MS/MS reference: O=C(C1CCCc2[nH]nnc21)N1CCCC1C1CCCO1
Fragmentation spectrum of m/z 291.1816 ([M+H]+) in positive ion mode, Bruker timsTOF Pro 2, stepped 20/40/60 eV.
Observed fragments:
Product m/z	Relative	annotation
77.039	4	C6H5+
79.055	6	C6H7+
94.065	15	C6H8N+
96.081	12	C6H10N+
112.076	3	C6H10NO+
122.061	17	C7H8NO+
122.072	16	C6H8N3+
124.076	3	C7H10NO+
124.112	16	C8H14N+
140.108	26	C8H14NO+
142.123	58	C8H16NO+
150.067	3	C7H8N3O+
167.094	4	C7H11N4O+
168.103	6	C9H14NO2+
263.176	18
291.182	100	C15H23N4O2+
Ion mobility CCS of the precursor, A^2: 166.3
